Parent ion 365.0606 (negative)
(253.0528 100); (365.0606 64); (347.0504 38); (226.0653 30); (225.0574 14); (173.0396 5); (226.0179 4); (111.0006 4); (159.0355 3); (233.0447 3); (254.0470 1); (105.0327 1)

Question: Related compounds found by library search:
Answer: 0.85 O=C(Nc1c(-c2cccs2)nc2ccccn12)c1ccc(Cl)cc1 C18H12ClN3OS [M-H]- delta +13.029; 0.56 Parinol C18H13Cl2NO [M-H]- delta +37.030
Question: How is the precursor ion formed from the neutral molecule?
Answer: [M-H]-
Question: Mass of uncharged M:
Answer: 366.0684
Question: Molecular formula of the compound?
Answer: C19H12ClFN4O
Question: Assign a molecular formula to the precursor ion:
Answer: C19H11ClFN4O-
Question: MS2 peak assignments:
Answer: 347.0504 C19H9ClFN4-; 253.0528 C13H6FN4O-; 225.0574 C12H6FN4-; 111.0006 C6H4Cl-
Question: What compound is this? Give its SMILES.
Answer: c1cc(F)ccc1-c1nc2ncccn2c1NC(=O)c1ccc(Cl)cc1
Question: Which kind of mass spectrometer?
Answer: Bruker timsTOF Pro 2
Question: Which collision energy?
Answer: 40 eV
Question: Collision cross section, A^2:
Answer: 184.0
